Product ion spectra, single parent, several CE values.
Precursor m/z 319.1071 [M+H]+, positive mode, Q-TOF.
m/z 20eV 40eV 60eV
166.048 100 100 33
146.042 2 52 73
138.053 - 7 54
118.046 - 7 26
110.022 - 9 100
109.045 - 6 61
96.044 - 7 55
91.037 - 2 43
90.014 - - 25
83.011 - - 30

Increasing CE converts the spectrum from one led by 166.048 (C6H7F3NO+) to one led by 110.022 (C3H3F3N+).
{"fragments": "166.048 C6H7F3NO+; 146.042 C6H6F2NO+; 138.053 C5H7F3N+; 118.046 C5H6F2N+; 110.022 C3H3F3N+; 109.045 C7H6F+; 96.044 C5H6NO+; 90.014 C3H2F2N+", "formula": "C14H14F4N2O2", "smiles": "Cc1ccc(F)cc1C(=O)NC1CC(=O)N(CC(F)(F)F)C1"}
